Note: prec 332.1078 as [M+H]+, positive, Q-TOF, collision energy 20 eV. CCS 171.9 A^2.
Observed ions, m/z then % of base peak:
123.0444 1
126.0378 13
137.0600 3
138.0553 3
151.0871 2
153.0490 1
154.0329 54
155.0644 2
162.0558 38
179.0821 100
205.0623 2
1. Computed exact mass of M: 331.0991
2. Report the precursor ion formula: C16H18N3O3S+
3. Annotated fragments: 179.0821 C9H11N2O2+, 137.0600 C8H9O2+, 126.0378 C6H8NS+
4. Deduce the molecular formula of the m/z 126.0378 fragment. C6H8NS+
5. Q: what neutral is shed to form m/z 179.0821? C7H7NOS
6. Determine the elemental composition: C16H17N3O3S
7. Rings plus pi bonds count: 10
8. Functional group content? methoxy, benzene ring, thiazole
9. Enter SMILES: CCc1nc(Cc2nc(COc3ccc(OC)cc3)no2)cs1
10. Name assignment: 5-[(2-ethyl-1,3-thiazol-4-yl)methyl]-3-[(4-methoxyphenoxy)methyl]-1,2,4-oxadiazole
